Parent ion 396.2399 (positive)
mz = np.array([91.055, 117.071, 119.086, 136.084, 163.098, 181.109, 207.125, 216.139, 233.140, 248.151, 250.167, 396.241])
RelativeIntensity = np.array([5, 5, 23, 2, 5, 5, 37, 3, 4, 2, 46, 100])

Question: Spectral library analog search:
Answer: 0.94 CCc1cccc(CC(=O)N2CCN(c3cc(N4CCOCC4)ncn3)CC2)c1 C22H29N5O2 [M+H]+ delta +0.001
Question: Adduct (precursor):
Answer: [M+H]+
Question: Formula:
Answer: C22H29N5O2
Question: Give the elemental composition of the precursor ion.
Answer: C22H30N5O2+
Question: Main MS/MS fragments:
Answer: 250.167 C12H20N5O+, 233.140 C12H17N4O+, 207.125 C10H15N4O+, 181.109 C8H13N4O+, 163.098 C8H11N4+, 119.086 C9H11+, 117.071 C9H9+, 91.055 C7H7+
Question: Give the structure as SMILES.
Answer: CCc1ccccc1CC(=O)N1CCN(c2cc(N3CCOCC3)ncn2)CC1
Question: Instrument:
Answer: Bruker timsTOF Pro 2
Question: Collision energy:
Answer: 20/40/60 eV combined
Question: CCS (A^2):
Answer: 195.2
